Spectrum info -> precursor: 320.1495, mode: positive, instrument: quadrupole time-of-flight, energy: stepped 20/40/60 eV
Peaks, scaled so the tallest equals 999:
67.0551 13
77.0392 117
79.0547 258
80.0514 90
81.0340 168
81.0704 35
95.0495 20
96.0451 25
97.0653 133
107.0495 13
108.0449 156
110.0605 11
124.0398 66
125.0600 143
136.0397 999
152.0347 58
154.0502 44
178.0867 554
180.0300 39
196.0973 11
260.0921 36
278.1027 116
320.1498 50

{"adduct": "[M+H]+", "formula": "C17H21NO5", "smiles": "CC(C)Oc1ccc(C(=O)O)cc1NC(=O)C1CC2CCC1O2"}
